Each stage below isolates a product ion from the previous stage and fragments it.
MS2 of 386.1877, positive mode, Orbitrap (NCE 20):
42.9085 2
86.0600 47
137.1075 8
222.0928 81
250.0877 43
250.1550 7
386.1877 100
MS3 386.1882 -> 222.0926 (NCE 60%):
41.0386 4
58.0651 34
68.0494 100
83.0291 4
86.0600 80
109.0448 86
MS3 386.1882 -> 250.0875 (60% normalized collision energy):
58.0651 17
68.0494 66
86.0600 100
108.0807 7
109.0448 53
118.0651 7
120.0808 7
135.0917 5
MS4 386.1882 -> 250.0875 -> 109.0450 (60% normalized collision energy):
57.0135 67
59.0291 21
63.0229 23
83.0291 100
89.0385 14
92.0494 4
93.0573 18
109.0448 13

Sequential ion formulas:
C21H25FN3O3+ -(C9H12N2O)-> C12H13FNO2+
C21H25FN3O3+ -(C8H12N2)-> C13H13FNO3+ -(C6H7NO3)-> C7H6F+
- Which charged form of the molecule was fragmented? [M+H]+
- Neutral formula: C21H24FN3O3
- Proposed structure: CCc1cnccc1CNC(=O)C1CC(O)CN1C(=O)Cc1ccccc1F
